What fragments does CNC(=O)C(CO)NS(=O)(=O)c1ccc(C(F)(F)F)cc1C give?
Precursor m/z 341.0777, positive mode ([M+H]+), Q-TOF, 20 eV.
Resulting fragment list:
peakList:
- {productMz: 159.0422, rel_int: 11, annotation: "C8H6F3+"}
- {productMz: 187.0485, rel_int: 7}
- {productMz: 223.0044, rel_int: 25, annotation: "C8H6F3O2S+"}
- {productMz: 266.0474, rel_int: 10}
- {productMz: 282.0418, rel_int: 84, annotation: "C10H11F3NO3S+"}
- {productMz: 323.0676, rel_int: 43, annotation: "C12H14F3N2O3S+"}
- {productMz: 341.0780, rel_int: 100, annotation: "C12H16F3N2O4S+"}
